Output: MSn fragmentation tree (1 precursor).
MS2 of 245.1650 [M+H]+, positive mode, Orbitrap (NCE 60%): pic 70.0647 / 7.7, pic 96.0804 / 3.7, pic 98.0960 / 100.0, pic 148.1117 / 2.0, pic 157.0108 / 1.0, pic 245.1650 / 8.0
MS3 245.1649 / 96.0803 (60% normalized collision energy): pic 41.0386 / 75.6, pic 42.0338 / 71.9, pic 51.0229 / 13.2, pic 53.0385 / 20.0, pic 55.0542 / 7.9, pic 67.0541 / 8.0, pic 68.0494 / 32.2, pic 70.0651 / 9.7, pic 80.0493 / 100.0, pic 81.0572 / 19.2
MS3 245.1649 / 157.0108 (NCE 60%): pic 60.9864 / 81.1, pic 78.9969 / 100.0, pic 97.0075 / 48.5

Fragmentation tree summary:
C15H21N2O+, minus C9H11NO gives C6H10N+
Formula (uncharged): C15H20N2O
Canonical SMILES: n12c(cccc1=O)C1CC(C2)C2CCCCN2C1
Known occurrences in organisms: Lupinus pusillus, Lupinus latifolius, Lupinus albus and 142 more
